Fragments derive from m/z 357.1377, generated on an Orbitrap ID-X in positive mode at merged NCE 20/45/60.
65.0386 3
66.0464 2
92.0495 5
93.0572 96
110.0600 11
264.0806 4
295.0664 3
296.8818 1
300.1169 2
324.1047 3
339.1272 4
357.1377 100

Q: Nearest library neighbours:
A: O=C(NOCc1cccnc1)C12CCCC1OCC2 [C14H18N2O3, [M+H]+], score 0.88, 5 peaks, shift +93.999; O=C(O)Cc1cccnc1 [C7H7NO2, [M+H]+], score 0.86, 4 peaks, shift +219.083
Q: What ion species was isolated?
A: [M+H]+
Q: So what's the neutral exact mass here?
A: 356.1307
Q: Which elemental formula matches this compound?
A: C18H20N4O2S
Q: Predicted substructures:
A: thioether, pyridine, pyrimidine
Q: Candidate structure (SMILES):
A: CCCc1cnc2c(c1SCc1ccccn1)c(=O)n(C)c(=O)n2C
